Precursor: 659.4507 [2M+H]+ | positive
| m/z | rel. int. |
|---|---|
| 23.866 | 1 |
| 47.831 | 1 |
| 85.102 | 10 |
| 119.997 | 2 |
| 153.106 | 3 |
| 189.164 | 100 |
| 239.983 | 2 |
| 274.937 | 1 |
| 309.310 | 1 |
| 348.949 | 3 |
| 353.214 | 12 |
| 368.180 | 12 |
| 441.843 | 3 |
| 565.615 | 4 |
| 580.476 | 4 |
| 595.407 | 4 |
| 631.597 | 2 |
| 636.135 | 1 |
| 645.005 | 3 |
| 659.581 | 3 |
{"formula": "C18H27N5O", "fragments": "189.164 C14H21+", "smiles": "CC(C)Cc1ccc(C(NC(=O)Nc2ncn(C)n2)C(C)C)cc1", "instrument": "Bruker timsTOF Pro 2", "collision_energy": "60 eV", "ccs": "257.4"}
